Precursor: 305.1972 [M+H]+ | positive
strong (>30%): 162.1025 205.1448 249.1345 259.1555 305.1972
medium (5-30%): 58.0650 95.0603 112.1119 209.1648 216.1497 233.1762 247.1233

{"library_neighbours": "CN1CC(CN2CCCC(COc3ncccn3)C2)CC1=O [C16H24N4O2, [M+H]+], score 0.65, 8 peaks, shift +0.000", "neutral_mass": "304.1899", "formula": "C16H24N4O2", "fragments": "259.1555 C14H19N4O+; 205.1448 C11H17N4+; 162.1025 C9H12N3+", "smiles": "CCOC(=O)NC1CCN(c2ncnc3c2CCCC3)CC1", "name": "ethyl N-[1-(5,6,7,8-tetrahydroquinazolin-4-yl)piperidin-4-yl]carbamate", "instrument": "Orbitrap ID-X", "collision_energy": "merged NCE 20/45/60"}
